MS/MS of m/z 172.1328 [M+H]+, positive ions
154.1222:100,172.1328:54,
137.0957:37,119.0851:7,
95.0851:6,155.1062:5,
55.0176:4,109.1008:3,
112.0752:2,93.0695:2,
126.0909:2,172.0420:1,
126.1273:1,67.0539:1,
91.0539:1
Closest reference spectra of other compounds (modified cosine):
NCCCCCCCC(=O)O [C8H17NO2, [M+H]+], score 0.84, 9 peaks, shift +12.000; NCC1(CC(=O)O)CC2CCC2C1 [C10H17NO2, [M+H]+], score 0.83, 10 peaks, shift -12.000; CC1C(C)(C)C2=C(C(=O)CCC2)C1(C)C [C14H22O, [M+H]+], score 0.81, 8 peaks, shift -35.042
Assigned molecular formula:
C9H17NO2
Give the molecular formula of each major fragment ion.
155.1062 C9H15O2+, 154.1222 C9H16NO+, 137.0957 C9H13O+, 119.0851 C9H11+, 95.0851 C7H11+
What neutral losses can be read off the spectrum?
H3N (ammonia) to 155.1062; H2O (water) to 154.1222
Chemotaxonomic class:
Organic acids and derivatives > Carboxylic acids and derivatives > Amino acids, peptides, and analogues
Name:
gabapentin
Any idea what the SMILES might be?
NCC1(CC(=O)O)CCCCC1
Instrument:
Orbitrap ID-X
Collision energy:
NCE 20
